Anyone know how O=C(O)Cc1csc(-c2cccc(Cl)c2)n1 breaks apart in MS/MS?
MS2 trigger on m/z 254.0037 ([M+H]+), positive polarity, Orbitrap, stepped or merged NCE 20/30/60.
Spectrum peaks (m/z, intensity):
44.9792 18
70.9947 61
138.0103 5
207.9982 100 C10H7ClNS+
226.0088 3 C10H9ClNOS+
254.0035 19 C11H9ClNO2S+
